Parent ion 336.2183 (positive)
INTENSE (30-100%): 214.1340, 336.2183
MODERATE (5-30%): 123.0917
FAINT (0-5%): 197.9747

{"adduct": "[M+H]+", "candidate_formulas": "C20H25N5 (+0.1 ppm), C12H26F5N5 (+0.6 ppm), C16H30FNO5 (+0.7 ppm), C17H34FNS2 (-1.9 ppm), C17H26FN5O (-3.3 ppm); 8 CHNOPSFCl formulas within 5 ppm", "formula": "C20H25N5", "smiles": "Cc1cc(C(C)Nc2ccc(-c3cn4c(n3)CCCC4)cc2)nn1C", "instrument": "Orbitrap ID-X", "collision_energy": "NCE 20%"}
